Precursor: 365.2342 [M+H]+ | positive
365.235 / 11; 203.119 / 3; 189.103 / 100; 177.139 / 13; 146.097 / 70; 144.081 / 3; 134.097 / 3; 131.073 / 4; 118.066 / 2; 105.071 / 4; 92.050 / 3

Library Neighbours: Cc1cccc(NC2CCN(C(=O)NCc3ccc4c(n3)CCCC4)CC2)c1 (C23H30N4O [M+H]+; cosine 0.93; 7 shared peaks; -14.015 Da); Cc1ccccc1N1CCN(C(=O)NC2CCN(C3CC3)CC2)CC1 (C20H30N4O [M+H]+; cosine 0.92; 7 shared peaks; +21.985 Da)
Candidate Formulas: C22H28N4O (+1.7 ppm), C21H33ClN2O (-3.3 ppm), C18H36O5S (-3.9 ppm), C15H25FN10 (+5.9 ppm); 29 CHNOPSFCl formulas within 10 ppm
Formula: C22H28N4O
Rdbe: 11
Smiles: O=C(NCc1ccc2c(n1)CCCC2)N1CCC(Cc2cccnc2)CC1
Instrument: Bruker timsTOF Pro 2
Collision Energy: stepped 20/40/60 eV
Ccs: 189.8
